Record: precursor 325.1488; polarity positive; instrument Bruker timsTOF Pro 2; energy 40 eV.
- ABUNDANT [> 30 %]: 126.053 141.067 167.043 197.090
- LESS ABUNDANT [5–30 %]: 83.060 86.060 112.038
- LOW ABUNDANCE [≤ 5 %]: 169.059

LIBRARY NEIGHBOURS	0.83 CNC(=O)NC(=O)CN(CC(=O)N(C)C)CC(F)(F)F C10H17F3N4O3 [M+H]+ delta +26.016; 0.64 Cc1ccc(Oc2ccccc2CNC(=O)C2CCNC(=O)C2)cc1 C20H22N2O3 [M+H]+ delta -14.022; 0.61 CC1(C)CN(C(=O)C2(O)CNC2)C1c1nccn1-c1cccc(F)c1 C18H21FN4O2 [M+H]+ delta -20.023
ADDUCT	[M+H]+
FORMULA	C12H19F3N4O3
GROUPS	amide; imide; tertiary amine; urea; trifluoromethyl
SMILES	CN(C)C(=O)CN(CC(=O)NC(=O)NC1CC1)CC(F)(F)F
